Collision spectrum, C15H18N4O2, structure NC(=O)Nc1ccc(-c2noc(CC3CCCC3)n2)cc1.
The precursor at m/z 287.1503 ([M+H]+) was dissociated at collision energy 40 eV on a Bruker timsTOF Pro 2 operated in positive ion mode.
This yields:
low abundance (below 5%): 90.0355; 118.0303; 133.0411; 178.0748 | less abundant (5-30%): 83.0860; 93.0578; 132.0561; 134.0720; 177.0775 | abundant (above 30% of base peak): 160.0516
CCS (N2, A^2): 252.0
